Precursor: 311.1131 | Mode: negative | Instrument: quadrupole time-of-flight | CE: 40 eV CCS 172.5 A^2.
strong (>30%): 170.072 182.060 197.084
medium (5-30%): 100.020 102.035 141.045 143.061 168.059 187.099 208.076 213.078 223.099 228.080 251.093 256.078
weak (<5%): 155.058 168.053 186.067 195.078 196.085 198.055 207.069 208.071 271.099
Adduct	[M-H]-
Formula	C14H15F3N4O
Groups	amide; aniline nitrogen; benzene ring; pyrazole; trifluoromethyl
Smiles	C(CC(=O)Nc1cccc(Nc2cnn(C)c2)c1)C(F)(F)F
